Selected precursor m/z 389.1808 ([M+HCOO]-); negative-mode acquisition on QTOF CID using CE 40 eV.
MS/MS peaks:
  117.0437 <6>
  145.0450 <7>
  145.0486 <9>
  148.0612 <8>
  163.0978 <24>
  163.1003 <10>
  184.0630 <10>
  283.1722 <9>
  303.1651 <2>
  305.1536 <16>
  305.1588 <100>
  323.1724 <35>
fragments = 305.1588 C16H19F2N4-; 163.0978 C8H11N4-
formula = C16H23F3N4O
rdbe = 6
groups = alcohol, aniline nitrogen, pyrrolidine, pyrimidine, trifluoromethyl
name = 1-({[6-(pyrrolidin-1-yl)pyrimidin-4-yl]amino}methyl)-3-(trifluoromethyl)cyclohexan-1-ol
smiles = C1CCCN1c1cc(NCC2(O)CCCC(C(F)(F)F)C2)ncn1
